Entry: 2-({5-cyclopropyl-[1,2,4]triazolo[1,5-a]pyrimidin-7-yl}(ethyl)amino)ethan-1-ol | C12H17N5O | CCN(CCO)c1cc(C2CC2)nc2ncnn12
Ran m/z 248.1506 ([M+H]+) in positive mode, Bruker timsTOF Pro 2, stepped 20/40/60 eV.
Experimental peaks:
-----
(248.1514, 1000) "C12H18N5O+"
(135.0669, 193)
(188.0936, 155) "C9H10N5+"
(204.1248, 80) "C10H14N5+"
(176.0935, 62) "C8H10N5+"
(92.0496, 42)
(189.1011, 32)
(202.1090, 32) "C10H12N5+"
(161.0823, 30) "C8H9N4+"
(108.0563, 30)
(80.0495, 30)
(107.0604, 27)
(174.0870, 27)
(134.0715, 26)
(160.0724, 25) "C8H8N4+"
-----
Collision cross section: 156.8
